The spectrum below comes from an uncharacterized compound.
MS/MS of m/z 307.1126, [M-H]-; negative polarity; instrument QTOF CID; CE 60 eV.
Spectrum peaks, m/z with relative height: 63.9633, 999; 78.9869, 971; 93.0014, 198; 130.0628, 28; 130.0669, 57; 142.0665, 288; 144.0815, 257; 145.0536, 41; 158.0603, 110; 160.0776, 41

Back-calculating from [M-H]-, 307.1126 + 1.0073 yields a neutral mass of 308.1199 Da.
42 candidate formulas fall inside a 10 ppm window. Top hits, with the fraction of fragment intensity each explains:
C15H20N2O3S +1.3 ppm, 100%
C12H21FN2O4S -2.4 ppm, 88%
C9H21N6O2PS +4.7 ppm, 100%
C8H17FN8O2S +6.3 ppm, 100%
Tied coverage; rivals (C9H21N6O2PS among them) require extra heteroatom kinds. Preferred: C15H20N2O3S, +1.3 ppm, RDBE 7.
Assign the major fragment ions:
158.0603 C10H8NO-, loss of C5H11NO2S
144.0815 C10H10N-, loss of C5H9NO3S
142.0665 C10H8N-, loss of C5H11NO3S
130.0669 C9H8N-, loss of C6H11NO3S
93.0014 C2H5O2S-, loss of C13H14N2O
78.9869 CH3O2S-, loss of C14H16N2O
63.9633 O2S-, loss of C15H19N2O
The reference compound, CCS(=O)(=O)CCNC(=O)Cc1c[nH]c2cc(C)ccc12, has the formula C15H20N2O3S.
